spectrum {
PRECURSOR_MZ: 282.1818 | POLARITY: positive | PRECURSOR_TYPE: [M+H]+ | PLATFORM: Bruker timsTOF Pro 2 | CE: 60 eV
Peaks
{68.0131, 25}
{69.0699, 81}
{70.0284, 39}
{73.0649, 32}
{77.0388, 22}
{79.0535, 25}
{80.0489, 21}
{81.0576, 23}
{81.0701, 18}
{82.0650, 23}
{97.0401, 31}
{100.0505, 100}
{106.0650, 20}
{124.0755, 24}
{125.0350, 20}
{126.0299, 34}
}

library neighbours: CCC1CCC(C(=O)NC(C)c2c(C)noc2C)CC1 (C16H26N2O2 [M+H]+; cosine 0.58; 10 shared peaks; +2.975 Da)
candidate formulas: C14H23N3O3 (+2.1 ppm), C12H25F2N3S (+2.8 ppm), C14H23F4N (-7.6 ppm); 11 CHNOPSFCl formulas within 10 ppm
formula: C14H23N3O3
precursor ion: C14H24N3O3+
smiles: CC(C)C(O)Cc1nc(CC(=O)NC2CCCC2)no1
